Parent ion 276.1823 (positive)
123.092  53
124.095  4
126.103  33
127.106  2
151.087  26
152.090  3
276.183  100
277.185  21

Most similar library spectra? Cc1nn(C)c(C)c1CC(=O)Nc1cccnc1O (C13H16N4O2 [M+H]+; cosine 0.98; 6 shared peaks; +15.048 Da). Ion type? [M+H]+. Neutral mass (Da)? 275.1746. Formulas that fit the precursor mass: C14H21N5O (+1.5 ppm), C11H22FN5O2 (-2.7 ppm), C13H26ClN3O (-5.1 ppm), C13H25NO5 (+6.4 ppm); 7 CHNOPSFCl formulas within 10 ppm. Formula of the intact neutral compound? C14H21N5O. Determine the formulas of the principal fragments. 151.087 C8H11N2O+; 126.103 C6H12N3+; 123.092 C7H11N2+. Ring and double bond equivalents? 7. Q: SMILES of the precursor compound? Cc1nn(C)c(C)c1CC(=O)Nc1cc(C(C)C)n[nH]1. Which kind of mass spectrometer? Bruker timsTOF Pro 2. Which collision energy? 20 eV. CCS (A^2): 173.4.
